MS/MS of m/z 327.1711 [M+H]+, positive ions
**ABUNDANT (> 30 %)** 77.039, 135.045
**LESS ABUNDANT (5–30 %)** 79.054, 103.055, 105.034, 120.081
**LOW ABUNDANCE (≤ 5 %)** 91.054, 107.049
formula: C19H22N2O3
groups: amide, primary amine, benzene ring
smiles: CN(Cc1ccc2c(c1)OCO2)C(=O)CC(N)Cc1ccccc1
instrument: Bruker timsTOF Pro 2
collision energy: 60 eV
ccs: 184.5
